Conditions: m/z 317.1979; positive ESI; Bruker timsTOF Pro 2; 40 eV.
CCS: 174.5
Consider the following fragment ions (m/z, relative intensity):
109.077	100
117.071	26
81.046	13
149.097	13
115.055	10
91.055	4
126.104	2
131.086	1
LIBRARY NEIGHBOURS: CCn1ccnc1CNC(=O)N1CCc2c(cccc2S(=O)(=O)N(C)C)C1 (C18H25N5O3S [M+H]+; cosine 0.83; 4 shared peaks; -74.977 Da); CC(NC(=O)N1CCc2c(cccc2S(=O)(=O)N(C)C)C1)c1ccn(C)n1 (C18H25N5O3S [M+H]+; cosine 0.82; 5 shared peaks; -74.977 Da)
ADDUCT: [M+H]+
CANDIDATE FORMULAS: C14H25FN4O3 (-1.4 ppm), C17H24N4O2 (+2.2 ppm), C15H29N2O3P (-3.0 ppm); 18 CHNOPSFCl formulas within 10 ppm
FORMULA: C17H24N4O2
FRAGMENTS: 117.071 C9H9+; 109.077 C6H9N2+; 81.046 C4H5N2+
SMILES: CCn1ccc(CNC(=O)NC(C)(COC)c2ccccc2)n1
NAME: 3-[(1-ethyl-1H-pyrazol-3-yl)methyl]-1-(1-methoxy-2-phenylpropan-2-yl)urea
